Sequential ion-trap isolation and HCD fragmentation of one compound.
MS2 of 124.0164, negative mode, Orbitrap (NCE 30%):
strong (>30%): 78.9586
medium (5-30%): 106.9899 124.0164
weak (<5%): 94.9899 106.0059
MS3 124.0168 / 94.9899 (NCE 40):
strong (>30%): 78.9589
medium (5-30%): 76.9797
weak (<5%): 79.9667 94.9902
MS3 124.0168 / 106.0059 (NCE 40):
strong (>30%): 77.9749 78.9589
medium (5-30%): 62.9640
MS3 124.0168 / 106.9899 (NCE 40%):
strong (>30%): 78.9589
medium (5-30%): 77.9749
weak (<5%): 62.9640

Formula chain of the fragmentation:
C2H7NO3P-, minus CH3N gives CH4O3P-
C2H7NO3P-, minus H2O gives C2H5NO2P-
C2H7NO3P-, minus H3N gives C2H4O3P-
Adduct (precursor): [M-H]-. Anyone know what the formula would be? C2H8NO3P. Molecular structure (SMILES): NCCP(=O)(O)O. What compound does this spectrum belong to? (2-Aminoethyl)phosphonic acid.
